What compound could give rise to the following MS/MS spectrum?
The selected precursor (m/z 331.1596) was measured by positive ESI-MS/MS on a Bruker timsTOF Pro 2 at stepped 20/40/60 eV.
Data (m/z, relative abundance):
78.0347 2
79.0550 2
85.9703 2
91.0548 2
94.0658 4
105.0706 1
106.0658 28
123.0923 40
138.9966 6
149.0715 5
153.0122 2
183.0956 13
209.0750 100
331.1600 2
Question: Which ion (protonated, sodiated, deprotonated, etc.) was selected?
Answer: [M+H]+
Question: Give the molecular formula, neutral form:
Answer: C17H22N4OS
Question: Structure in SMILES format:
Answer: O=C(NCCc1ccccn1)Nc1nc2c(s1)CCCCCC2
Question: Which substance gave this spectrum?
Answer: 3-{4H,5H,6H,7H,8H,9H-cycloocta[d][1,3]thiazol-2-yl}-1-[2-(pyridin-2-yl)ethyl]urea
